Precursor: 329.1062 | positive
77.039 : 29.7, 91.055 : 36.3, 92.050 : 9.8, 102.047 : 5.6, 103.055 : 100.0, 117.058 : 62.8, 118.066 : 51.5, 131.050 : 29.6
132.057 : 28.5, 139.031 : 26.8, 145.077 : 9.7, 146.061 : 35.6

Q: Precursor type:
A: [M+H]+
Q: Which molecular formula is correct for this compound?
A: C18H17ClN2O2
Q: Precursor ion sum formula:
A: C18H18ClN2O2+
Q: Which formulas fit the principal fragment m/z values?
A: 118.066 C8H8N+; 117.058 C8H7N+; 103.055 C8H7+
Q: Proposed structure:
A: c1ccnc(C2CC2)c1C(=O)NC1CCOc2c(Cl)cccc21
Q: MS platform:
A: Bruker timsTOF Pro 2
Q: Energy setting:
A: 60 eV
Q: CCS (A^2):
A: 179.8
